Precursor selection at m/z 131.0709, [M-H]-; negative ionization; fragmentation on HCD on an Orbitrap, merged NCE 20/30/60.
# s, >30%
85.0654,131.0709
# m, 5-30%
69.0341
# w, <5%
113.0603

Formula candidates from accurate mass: C6H12O3 (-3.5 ppm). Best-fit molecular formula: C6H12O3. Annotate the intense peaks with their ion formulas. 113.0603 C6H9O2-; 85.0654 C5H9O-; 69.0341 C4H5O-. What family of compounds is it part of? Lipids and lipid-like molecules > Fatty Acyls > Fatty acids and conjugates. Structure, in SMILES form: CC(C)CC(O)C(=O)O. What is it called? (R)-2-Hydroxy-4-methylpentanoic acid. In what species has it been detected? Homo sapiens, Annona muricata.
